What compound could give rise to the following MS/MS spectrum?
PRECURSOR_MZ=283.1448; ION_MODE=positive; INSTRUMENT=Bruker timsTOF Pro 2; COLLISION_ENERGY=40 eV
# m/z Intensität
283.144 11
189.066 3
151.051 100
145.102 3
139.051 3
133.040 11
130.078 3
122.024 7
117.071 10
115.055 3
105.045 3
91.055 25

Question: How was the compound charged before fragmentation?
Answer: [M+H]+
Question: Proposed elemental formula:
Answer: C17H18N2O2
Question: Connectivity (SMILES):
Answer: O=C(O)c1ccc(N2CCC(Cc3ccccc3)C2)nc1
